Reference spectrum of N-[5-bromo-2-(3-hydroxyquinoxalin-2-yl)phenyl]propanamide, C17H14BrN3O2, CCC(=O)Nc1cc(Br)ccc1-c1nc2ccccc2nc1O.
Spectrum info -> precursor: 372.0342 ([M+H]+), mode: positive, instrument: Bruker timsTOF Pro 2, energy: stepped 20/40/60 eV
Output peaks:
(143.0612,2); (182.0850,8);
(208.0878,13) = C13H10N3+; (209.0957,72);
(219.0797,3); (220.0879,11) = C14H10N3+;
(236.0822,6) = C14H10N3O+; (237.0907,48);
(288.0147,2) = C13H11BrN3+; (297.9973,3) = C14H9BrN3+;
(316.0085,100) = C14H11BrN3O+; (354.0248,2) = C17H13BrN3O+;
(372.0344,7) = C17H15BrN3O2+
